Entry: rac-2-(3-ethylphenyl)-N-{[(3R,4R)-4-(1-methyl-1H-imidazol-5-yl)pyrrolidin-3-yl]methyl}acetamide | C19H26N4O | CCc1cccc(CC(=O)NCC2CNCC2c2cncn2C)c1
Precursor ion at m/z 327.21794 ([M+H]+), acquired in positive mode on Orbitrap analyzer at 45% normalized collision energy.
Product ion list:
135.09134 100 [C8H11N2+]
119.08517 80 [C9H11+]
181.14445 70 [C9H17N4+]
109.07571 51 [C6H9N2+]
152.11804 41 [C8H14N3+]
147.09099 27 [C9H11N2+]
138.10211 26 [C7H12N3+]
164.11793 24 [C9H14N3+]
298.19162 22 [C18H24N3O+]
83.06009 22 [C4H7N2+]
123.09135 22 [C7H11N2+]
95.05998 20 [C5H7N2+]
121.07564 17 [C7H9N2+]
94.06466 16 [C6H8N+]
327.21677 16 [C19H27N4O+]
108.08028 14 [C7H10N+]
